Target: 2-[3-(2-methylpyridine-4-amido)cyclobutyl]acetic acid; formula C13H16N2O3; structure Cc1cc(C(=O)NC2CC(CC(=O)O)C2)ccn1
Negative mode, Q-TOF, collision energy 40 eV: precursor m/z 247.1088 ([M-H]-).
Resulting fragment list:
strong (>30%): 92.0489 161.0735
medium (5-30%): 135.0584
Ion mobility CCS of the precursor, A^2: 178.9
